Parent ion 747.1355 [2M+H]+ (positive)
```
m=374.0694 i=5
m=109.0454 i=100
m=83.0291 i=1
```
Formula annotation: C16H12FN5O3S
Structural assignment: O=C(NCc1ccccc1F)c1nc2n(n1)-c1ccccc1S(=O)(=O)N2
Instrument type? Bruker timsTOF Pro 2
Which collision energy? 60 eV
Collision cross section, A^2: 273.1
